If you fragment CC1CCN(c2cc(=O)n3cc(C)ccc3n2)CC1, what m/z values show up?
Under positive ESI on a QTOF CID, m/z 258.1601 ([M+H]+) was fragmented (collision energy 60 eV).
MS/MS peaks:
TALL, above 30% of base peak: 92.0494 | MEDIUM, 5-30%: 65.0381, 100.1118, 135.0552, 160.0633, 188.0817 | SHORT, below 5%: 119.0602, 159.0561
Ion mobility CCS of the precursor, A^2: 161.4
